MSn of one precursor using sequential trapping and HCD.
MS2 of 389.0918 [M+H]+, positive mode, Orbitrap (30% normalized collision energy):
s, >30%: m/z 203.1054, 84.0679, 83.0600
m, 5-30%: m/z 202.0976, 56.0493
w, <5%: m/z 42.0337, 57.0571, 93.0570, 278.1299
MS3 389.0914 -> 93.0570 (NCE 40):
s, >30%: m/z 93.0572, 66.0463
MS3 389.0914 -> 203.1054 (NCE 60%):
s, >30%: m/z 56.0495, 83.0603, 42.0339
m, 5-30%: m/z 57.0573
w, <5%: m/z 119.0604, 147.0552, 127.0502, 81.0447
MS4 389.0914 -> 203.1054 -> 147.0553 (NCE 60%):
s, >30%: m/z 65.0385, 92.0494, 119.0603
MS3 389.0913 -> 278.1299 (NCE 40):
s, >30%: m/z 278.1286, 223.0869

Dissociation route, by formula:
C17H17N4O5S+ -(C6H4NO4S)-> C11H13N3O+
- Formula: C17H16N4O5S
- Compound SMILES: Cc1c(NS(=O)(=O)c2ccccc2[N+](=O)[O-])c(=O)n(-c2ccccc2)n1C
